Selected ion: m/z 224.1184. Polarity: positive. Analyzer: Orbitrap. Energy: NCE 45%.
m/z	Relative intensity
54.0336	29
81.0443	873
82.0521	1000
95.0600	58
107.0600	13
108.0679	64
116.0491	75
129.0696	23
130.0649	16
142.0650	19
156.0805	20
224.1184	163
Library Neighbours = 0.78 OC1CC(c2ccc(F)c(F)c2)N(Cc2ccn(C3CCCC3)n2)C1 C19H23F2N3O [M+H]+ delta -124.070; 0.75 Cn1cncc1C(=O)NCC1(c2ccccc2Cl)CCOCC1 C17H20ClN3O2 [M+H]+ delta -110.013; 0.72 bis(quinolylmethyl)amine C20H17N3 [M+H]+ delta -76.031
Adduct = [M+H]+
Neutral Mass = 223.1109
Formula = C14H13N3
Precursor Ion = C14H14N3+
Fragments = 116.0491 C8H6N+, 82.0521 C4H6N2+, 81.0443 C4H5N2+
Smiles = c1ncn2c1CCCC2c1ccc(C#N)cc1
Name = Fadrozole
